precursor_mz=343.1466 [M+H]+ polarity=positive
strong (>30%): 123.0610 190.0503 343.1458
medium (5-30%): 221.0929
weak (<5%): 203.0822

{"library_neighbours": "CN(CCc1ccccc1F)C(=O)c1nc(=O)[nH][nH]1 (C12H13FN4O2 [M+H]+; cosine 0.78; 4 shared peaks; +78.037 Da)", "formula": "C19H19FN2O3", "fragments": "221.0929 C11H13N2O3+, 190.0503 C10H8NO3+, 123.0610 C8H8F+", "smiles": "Cc1cc(F)ccc1CN(C)C(=O)c1ccc2c(c1)C(=O)NCCO2", "instrument": "Bruker timsTOF Pro 2", "collision_energy": "20 eV"}
